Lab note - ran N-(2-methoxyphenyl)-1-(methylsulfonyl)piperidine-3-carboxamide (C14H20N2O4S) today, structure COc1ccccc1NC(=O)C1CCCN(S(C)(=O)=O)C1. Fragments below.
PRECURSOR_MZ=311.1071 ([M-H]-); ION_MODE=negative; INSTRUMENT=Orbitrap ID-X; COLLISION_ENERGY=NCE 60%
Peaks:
[233.130]=36 "C13H17N2O2-"
[218.106]=3 "C12H14N2O2-"
[134.024]=18 "C7H4NO2-"
[122.061]=100 "C7H8NO-"
[120.012]=26 "C3H6NO2S-"
[110.061]=3 "C6H8NO-"
[107.037]=20 "C6H5NO-"
[93.996]=6 "CH4NO2S-"
[83.050]=20 "C5H7O-"
[78.985]=13 "CH3O2S-"
[63.962]=7 "O2S-"
